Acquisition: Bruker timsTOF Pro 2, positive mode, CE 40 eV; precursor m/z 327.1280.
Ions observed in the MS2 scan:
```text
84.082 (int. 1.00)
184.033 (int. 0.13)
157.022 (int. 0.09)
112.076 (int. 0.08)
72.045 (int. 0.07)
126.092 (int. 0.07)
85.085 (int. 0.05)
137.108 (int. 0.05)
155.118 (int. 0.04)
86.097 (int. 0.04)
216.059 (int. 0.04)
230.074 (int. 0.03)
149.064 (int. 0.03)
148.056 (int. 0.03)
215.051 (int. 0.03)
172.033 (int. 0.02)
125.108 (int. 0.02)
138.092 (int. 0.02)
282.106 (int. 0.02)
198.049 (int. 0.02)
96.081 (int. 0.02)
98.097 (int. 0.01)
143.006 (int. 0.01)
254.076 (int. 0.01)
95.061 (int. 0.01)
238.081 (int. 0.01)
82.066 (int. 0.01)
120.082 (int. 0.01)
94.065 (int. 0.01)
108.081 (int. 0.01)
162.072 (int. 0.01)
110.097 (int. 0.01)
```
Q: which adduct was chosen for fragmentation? [M+H]+
MolecularFormula: C16H20ClFN2O2
Molecular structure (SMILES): N1(C2CCCCNC2=O)CCOC(c2ccc(F)cc2Cl)C1
